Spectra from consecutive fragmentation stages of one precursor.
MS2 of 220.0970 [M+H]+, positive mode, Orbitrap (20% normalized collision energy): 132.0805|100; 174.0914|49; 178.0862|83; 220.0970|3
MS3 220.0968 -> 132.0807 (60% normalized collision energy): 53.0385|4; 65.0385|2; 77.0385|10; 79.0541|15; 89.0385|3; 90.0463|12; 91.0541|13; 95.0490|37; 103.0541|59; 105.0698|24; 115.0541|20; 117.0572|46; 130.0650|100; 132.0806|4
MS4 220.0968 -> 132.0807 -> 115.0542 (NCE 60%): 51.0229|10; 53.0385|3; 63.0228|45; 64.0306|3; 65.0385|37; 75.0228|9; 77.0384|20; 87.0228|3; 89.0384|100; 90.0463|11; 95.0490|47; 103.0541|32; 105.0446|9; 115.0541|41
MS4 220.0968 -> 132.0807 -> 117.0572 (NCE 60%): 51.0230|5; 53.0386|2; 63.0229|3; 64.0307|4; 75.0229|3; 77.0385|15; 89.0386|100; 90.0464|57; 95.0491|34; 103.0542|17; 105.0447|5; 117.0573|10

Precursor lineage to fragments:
C12H14NO3+ -(C3H4O3)-> C9H10N+ -(H3N)-> C9H7+
C12H14NO3+ -(C3H4O3)-> C9H10N+ -(CH3)-> C8H7N+
1. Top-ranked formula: C12H13NO3
2. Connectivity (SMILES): CC(=O)N1Cc2ccccc2CC1C(=O)O
